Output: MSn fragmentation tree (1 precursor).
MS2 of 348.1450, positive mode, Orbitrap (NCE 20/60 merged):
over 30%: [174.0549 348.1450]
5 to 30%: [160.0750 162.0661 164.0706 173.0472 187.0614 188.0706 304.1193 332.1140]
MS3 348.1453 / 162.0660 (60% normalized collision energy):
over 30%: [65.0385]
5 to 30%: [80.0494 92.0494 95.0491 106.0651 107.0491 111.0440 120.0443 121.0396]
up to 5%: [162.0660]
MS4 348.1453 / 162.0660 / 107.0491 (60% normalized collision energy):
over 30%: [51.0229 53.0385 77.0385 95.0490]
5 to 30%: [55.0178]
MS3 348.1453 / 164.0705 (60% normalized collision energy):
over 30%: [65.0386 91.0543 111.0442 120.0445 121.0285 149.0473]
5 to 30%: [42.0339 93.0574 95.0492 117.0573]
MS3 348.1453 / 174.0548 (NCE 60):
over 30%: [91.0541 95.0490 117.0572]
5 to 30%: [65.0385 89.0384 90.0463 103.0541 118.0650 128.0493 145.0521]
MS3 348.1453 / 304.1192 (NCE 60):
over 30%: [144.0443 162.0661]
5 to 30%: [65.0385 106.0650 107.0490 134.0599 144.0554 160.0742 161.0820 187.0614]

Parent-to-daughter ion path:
C19H18N5O2+, minus C9H10N4 gives C10H8NO2+
C19H18N5O2+, minus C2H4O gives C17H14N5O+
Fragmented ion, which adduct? [M+H]+
What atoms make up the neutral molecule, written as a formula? C19H17N5O2
Molecular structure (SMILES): CC1(C)C(=O)Nc2ccc(C(=O)Nc3ccc(-n4cnnc4)cc3)cc21
Putative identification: 3,3-dimethyl-2-oxo-N-[4-(4H-1,2,4-triazol-4-yl)phenyl]-2,3-dihydro-1H-indole-5-carboxamide
